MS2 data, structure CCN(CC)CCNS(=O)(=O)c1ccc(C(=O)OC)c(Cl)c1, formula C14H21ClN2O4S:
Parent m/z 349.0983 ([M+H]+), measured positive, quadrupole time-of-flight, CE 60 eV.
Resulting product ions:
72.0809 = 0.04 <C4H10N+>
77.0389 = 0.04 <C6H5+>
86.0969 = 0.26 <C5H12N+>
91.0179 = 0.02
100.1127 = 0.10 <C6H14N+>
108.9843 = 0.44 <C6H2Cl+>
111.0002 = 0.03 <C6H4Cl+>
119.0132 = 0.10 <C7H3O2+>
125.9872 = 0.11
136.9795 = 1.00 <C7H2ClO+>
152.9742 = 0.39 <C7H2ClO2+>
153.9822 = 0.63 <C7H3ClO2+>
169.0060 = 0.22
Ion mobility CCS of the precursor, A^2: 182.4
